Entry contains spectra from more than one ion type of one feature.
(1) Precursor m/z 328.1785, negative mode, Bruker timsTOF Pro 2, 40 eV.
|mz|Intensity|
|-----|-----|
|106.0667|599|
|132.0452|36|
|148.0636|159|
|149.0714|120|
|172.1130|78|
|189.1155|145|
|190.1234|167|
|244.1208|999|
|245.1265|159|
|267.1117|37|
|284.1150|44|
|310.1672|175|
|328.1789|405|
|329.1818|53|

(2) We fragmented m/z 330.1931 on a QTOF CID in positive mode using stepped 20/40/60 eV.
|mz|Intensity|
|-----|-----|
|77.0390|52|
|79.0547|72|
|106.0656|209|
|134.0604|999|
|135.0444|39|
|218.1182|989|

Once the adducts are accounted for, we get 329.1858 from 328.1785 as [M-H]-; 329.1858 from 330.1931 as [M+H]+.
Formula: C17H23N5O2
Fragments: from the [M+H]+ precursor, 218.1182 C13H16NO2+; 134.0604 C8H8NO+; 106.0656 C7H8N+; 77.0390 C6H5+
Smiles: Cc1cc(C(=O)NCc2cnn(C)n2)ccc1NC(=O)CC(C)C
Name: 3-methyl-N-[(2-methyl-2H-1,2,3-triazol-4-yl)methyl]-4-(3-methylbutanamido)benzamide
